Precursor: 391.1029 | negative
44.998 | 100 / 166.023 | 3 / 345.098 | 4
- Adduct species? [M+HCOO]-
- MONOISOTOPIC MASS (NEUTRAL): 346.1053
- Composition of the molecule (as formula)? C14H14F4N4O2
- Main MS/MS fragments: 345.098 C14H13F4N4O2-
- Precursor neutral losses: CH2O2 (formic acid from the adduct) to 345.098
- Assigned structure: Cn1c(C(F)(F)F)nn(CCNC(=O)Cc2ccc(F)cc2)c1=O
- Instrument: Orbitrap ID-X
- Energy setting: 15% (normalized)
